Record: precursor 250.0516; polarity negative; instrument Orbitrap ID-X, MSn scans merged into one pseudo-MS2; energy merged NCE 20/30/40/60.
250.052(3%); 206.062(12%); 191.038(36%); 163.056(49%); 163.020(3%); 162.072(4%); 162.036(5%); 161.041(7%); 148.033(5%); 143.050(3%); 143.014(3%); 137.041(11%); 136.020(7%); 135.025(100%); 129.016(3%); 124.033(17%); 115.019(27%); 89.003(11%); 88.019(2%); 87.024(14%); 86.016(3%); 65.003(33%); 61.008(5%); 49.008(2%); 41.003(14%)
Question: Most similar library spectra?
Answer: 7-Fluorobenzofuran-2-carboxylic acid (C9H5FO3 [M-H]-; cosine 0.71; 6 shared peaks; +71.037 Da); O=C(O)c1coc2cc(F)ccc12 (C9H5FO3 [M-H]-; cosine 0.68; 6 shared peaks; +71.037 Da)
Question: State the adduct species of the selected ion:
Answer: [M-H]-
Question: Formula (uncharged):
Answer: C12H10FNO4
Question: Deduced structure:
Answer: CC(NC(=O)c1cc2cc(F)ccc2o1)C(=O)O
